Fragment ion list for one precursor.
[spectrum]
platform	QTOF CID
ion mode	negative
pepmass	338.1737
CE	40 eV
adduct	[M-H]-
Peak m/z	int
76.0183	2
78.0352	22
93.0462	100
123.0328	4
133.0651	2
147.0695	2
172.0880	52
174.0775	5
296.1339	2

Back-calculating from [M-H]-, 338.1737 + 1.0073 yields a neutral mass of 339.1810 Da.
Only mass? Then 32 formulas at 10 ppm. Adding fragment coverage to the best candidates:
C17H21N7O +0.6 ppm, 99%
C14H22FN7O2 -2.7 ppm, 99%
C15H26N5O2P -4.2 ppm, 99%
C16H25N3O5 +4.6 ppm, 99%
C17H21N7O and C16H25N3O5 explain the fragments about equally well. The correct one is C17H21N7O (+0.6 ppm, RDBE 11).
Peak-by-peak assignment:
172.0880 C10H10N3-, loss of C7H10N4O
123.0328 C4H3N4O-, loss of C13H17N3
93.0462 C5H5N2-, loss of C12H15N5O
78.0352 C5H4N-, loss of C12H16N6O
Substructure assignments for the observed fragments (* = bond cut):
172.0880 *c1cnn(-c2ccccn2)c1CC
123.0328 *C(=O)NCc1nncn1*
93.0462 *c1cnn(*)c1CC
78.0352 *c1ccccn1
Our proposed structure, CCc1c(C(=O)NCc2nncn2C(C)C)cnn1-c1ccccn1, matches the formula C17H21N7O.
